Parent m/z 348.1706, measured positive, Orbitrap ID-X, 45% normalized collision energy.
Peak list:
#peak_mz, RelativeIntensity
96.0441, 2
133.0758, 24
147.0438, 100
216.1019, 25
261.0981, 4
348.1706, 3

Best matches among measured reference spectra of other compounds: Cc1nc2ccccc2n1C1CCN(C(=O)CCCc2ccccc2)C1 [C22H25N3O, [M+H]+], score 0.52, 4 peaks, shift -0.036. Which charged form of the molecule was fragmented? [M+H]+. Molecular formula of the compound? C21H21N3O2. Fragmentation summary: 216.1019 C13H14NO2+, 147.0438 C9H7O2+, 133.0758 C8H9N2+. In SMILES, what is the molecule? CC(=O)c1ccc(C(=O)N2CCC(n3c(C)nc4ccccc43)C2)cc1.
